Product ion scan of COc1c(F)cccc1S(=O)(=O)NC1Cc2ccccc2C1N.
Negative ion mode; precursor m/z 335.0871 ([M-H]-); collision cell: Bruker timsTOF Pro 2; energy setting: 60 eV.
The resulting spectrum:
m/e	Height [%]
75.0240	16
77.9656	47
95.0305	51
110.0172	12
111.0250	41
125.0281	100
126.0115	35
204.0135	11
